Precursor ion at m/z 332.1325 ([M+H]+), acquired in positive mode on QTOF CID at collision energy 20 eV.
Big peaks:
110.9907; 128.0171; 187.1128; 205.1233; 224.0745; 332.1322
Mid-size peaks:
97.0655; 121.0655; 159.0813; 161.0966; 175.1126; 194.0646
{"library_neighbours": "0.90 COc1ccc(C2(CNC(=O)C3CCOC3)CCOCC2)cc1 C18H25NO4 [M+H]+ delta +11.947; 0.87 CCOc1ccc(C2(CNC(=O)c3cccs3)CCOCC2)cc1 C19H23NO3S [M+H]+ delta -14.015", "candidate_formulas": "C9H23FN5O3PS (+2.7 ppm), C18H21NO3S (+3.0 ppm), C17H24Cl2FN (-5.3 ppm), C18H18FNO4 (+9.8 ppm); 52 CHNOPSFCl formulas within 10 ppm", "formula": "C18H21NO3S", "fragments": "224.0745 C11H14NO2S+, 205.1233 C13H17O2+, 187.1128 C13H15O+, 128.0171 C5H6NOS+, 110.9907 C5H3OS+", "smiles": "COc1ccccc1C1(CNC(=O)c2cccs2)CCOCC1", "name": "N-{[4-(2-methoxyphenyl)oxan-4-yl]methyl}thiophene-2-carboxamide"}
